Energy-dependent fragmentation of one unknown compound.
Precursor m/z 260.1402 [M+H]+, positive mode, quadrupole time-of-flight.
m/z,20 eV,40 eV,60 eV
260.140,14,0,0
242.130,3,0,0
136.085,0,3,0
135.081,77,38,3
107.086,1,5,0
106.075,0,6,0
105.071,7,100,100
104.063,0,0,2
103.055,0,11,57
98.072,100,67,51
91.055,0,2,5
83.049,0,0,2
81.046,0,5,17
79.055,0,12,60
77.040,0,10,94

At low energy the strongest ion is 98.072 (C4H8N3+), but at high energy 105.071 (C8H9+) outgrows it.
Fragments: 135.081 C9H11O+, 105.071 C8H9+, 103.055 C8H7+, 98.072 C4H8N3+, 81.046 C4H5N2+, 79.055 C6H7+, 77.040 C6H5+
Formula: C14H17N3O2
Name: 2-(2-methoxy-5-methylphenyl)-N-(3-methyl-1H-pyrazol-5-yl)acetamide
Smiles: COc1ccc(C)cc1CC(=O)Nc1cc(C)n[nH]1
